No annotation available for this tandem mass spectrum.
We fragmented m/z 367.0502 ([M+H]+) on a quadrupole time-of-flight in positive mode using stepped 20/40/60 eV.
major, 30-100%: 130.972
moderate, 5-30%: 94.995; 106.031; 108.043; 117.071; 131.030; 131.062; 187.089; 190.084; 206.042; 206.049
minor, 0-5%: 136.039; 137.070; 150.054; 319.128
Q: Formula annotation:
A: C16H15ClN2O4S
Q: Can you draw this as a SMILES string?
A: CN(Cc1ccc(Cl)s1)C(=O)COc1cccc2c1NC(=O)CO2
